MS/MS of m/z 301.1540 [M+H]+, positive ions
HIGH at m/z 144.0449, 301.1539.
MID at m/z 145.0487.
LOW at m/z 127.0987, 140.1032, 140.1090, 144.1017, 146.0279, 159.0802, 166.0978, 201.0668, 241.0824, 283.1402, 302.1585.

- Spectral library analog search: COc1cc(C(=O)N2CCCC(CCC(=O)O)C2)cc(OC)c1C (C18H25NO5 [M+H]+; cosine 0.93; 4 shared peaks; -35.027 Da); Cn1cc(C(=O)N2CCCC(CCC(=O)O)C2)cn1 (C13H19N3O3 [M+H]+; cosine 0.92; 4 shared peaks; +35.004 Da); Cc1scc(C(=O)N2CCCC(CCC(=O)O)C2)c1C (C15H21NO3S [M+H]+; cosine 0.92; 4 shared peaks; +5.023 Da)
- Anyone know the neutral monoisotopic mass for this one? 300.1474
- What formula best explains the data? C17H20N2O3
- Peak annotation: 144.0449 C9H6NO+
- Neutral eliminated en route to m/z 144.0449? C8H15NO2
- Which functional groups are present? carboxylic acid; amide; benzene ring; indole; piperidine
- Resolved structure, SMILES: O=C(O)CCC1CCCN(C(=O)c2cccc3[nH]ccc23)C1
- Instrument: Bruker timsTOF Pro 2
- Which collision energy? 20 eV
- Collision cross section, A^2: 168.1
